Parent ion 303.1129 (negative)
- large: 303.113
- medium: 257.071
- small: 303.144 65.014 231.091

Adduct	[M-H]-
Formula	C11H20N4O4S
Fragments	257.071 C9H13N4O3S-
Neutral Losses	C2H6O (ethanol) to 257.071
Smiles	CCOC(=O)c1cn[nH]c1S(=O)(=O)NCCN(C)CC
Instrument	Orbitrap ID-X
Collision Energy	NCE 20
